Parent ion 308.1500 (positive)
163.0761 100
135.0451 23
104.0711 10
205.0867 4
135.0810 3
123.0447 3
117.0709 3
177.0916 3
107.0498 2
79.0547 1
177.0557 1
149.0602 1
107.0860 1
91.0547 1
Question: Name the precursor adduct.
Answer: [M+H]+
Question: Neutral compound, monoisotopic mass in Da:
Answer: 307.1420
Question: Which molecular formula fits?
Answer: C16H21NO5
Question: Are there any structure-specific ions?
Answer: 107.0498 = hydroxybenzyl
Question: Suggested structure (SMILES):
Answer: CN(CCC(=O)O)C(=O)CCc1ccc2c(c1)OCCCO2
Question: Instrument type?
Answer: Bruker timsTOF Pro 2
Question: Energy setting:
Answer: 40 eV
Question: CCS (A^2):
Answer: 163.7
